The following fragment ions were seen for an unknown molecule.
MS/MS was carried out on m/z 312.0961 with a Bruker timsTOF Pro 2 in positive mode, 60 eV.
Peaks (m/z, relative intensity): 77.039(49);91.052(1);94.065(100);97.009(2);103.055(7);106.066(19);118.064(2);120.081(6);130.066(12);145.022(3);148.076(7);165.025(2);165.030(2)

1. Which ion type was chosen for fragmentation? [M+H]+
2. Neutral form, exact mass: 311.0882
3. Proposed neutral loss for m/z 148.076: C5H3F3N2O
4. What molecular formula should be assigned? C14H12F3N3O2
5. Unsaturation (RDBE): 9
6. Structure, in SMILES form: O=C(CCn1nc(C(F)(F)F)ccc1=O)Nc1ccccc1
7. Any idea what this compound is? 3-[6-oxo-3-(trifluoromethyl)-1,6-dihydropyridazin-1-yl]-N-phenylpropanamide
